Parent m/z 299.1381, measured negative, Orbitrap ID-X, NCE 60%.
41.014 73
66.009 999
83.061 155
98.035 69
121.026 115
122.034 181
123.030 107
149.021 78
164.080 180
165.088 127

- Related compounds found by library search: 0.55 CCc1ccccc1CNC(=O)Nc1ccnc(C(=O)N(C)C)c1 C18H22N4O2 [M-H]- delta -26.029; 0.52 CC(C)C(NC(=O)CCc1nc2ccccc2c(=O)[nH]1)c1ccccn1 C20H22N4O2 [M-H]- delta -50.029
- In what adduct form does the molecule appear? [M-H]-
- Best-fit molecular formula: C12H21ClN6O
- Major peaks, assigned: 165.088 C6H9N6-; 164.080 C6H8N6-; 83.061 C4H7N2-; 41.014 CHN2-
- Write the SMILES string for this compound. CCCCN(NC(C)=O)c1nc(Cl)nc(NC(C)C)n1
- Exam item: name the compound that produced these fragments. Acetic acid N'-butyl-N'-(4-chloro-6-isopropylamino-[1,3,5]triazin-2-yl)-hydrazide
